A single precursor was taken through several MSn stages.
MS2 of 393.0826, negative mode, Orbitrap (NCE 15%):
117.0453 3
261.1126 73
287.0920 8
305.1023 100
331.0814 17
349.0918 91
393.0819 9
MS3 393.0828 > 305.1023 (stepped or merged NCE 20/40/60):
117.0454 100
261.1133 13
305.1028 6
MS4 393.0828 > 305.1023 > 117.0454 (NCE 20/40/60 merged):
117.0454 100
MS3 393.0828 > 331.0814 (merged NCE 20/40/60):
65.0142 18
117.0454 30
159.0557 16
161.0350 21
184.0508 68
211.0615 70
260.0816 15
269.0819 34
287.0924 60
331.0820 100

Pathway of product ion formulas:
C19H13N4O6- -(C2O4)-> C17H13N4O2-
Q: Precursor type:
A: [M-H]-
Q: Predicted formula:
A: C19H14N4O6
Q: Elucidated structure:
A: O=C(O)c1cc(Nc2ccccc2C(=O)O)nc(Nc2ccccc2C(=O)O)n1
